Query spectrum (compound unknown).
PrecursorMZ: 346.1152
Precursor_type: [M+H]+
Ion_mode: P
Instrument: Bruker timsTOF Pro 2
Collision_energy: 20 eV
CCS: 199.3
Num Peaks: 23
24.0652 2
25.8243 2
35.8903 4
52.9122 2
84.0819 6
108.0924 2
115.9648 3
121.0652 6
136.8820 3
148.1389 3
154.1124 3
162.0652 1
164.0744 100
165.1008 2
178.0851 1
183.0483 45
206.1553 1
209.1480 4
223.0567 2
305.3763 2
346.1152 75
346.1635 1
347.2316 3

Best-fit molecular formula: C15H23NO4S2. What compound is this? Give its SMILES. CC(c1ccc(S(C)(=O)=O)cc1)N1CCCC(S(C)(=O)=O)C1.
